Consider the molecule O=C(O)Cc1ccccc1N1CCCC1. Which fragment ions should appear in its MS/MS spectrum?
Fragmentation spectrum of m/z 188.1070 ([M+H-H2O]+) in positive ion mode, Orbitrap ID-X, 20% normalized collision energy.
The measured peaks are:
118.065 (7) [C8H8N+]
146.060 (9) [C9H8NO+]
160.112 (98) [C11H14N+]
170.097 (3) [C12H12N+]
188.107 (100) [C12H14NO+]
